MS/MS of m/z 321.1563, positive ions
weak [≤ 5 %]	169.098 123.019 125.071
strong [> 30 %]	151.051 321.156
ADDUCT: [M+H]+
FORMULA: C15H20N4O4
FRAGMENTS: 151.051 C7H7N2O2+
SMILES: NC(=O)C12CCOCC1CN(C(=O)c1cnn3c1OCCC3)C2
INSTRUMENT: Bruker timsTOF Pro 2
COLLISION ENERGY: 20 eV
CCS: 173.7
